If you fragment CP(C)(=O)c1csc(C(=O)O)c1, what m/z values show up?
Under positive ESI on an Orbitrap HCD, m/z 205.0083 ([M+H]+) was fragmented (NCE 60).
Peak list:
peak 46.968 2
peak 47.004 10 CH4P+
peak 48.984 10
peak 82.995 4 C4H3S+
peak 95.025 100
peak 110.990 24 C5H3OS+
